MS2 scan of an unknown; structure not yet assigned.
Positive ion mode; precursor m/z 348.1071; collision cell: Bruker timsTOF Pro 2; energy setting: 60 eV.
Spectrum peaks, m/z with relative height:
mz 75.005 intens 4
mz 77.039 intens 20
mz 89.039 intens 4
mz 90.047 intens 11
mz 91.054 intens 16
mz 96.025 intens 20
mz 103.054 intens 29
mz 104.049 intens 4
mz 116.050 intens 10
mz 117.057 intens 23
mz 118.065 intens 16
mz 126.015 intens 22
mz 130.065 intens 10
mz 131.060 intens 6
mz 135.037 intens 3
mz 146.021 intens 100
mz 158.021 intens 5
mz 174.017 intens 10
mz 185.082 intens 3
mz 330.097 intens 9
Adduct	[M+H]+
Formula	C16H12F3N5O
Smiles	Cc1ccc(-c2nnc(NC(=O)c3ccc(C(F)(F)F)nc3)[nH]2)cc1
